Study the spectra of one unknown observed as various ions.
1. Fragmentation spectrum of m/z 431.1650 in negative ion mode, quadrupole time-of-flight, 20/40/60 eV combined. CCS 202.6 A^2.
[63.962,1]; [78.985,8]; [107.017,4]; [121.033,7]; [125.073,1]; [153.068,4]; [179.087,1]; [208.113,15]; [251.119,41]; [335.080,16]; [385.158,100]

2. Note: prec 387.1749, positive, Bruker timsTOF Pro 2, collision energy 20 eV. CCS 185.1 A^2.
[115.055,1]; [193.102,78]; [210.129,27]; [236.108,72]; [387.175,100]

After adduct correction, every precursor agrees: 386.1668 from 431.1650 as [M+HCOO]-, 386.1676 from 387.1749 as [M+H]+.
- Chemical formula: C21H26N2O3S
- Determine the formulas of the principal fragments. from the [M+HCOO]- precursor, 385.158 C21H25N2O3S-, 251.119 C16H15N2O-, 208.113 C15H14N-, 121.033 C4H9O2S-, 78.985 CH3O2S-
- Structure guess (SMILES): C1C(c2ccccc2)c2ccccc2CN1C(=O)NCCS(=O)(=O)C(C)C
